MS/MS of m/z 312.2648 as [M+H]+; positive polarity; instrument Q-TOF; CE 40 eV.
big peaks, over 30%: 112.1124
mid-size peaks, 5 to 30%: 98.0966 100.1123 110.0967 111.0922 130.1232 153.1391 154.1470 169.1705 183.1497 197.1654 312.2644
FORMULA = C17H33N3O2
SMILES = CC(C)N1CCCC(N2CCCN(CC(C)(C)O)CC2)C1=O
